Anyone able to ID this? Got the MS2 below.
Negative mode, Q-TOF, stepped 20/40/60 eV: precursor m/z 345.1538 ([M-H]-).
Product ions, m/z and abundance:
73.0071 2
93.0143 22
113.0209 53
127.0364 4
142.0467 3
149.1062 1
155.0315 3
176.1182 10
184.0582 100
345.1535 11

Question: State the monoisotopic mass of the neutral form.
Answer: 346.1605
Question: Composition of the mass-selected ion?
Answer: C18H19F2N4O-
Question: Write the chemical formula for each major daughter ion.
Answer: 184.0582 C9H8F2NO-; 176.1182 C10H14N3-; 127.0364 C7H5F2-; 113.0209 C6H3F2-; 93.0143 C6H2F-
Question: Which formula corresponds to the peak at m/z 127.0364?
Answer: C7H5F2-
Question: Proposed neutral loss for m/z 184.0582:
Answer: C9H11N3
Question: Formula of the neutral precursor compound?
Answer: C18H20F2N4O
Question: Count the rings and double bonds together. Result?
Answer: 10
Question: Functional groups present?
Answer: amide, tertiary amine, benzene ring, pyrimidine, aryl fluoride
Question: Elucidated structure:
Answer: CCc1ncc2c(n1)CN(CC(=O)NCc1cc(F)cc(F)c1)CC2
